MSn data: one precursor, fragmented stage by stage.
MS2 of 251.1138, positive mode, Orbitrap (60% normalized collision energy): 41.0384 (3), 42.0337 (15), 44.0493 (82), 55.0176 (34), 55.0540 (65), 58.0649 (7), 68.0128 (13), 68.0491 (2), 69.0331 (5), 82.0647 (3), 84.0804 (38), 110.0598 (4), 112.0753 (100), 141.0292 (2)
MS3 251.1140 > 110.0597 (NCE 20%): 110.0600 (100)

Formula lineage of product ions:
C11H15N4O3+ -(C5H7N3O2)-> C6H8NO+
- Which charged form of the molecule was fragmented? [M+H]+
- Molecular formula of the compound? C11H14N4O3
- Structure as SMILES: O=C(NCC1CCN(C)C1=O)c1cc(=O)[nH]cn1
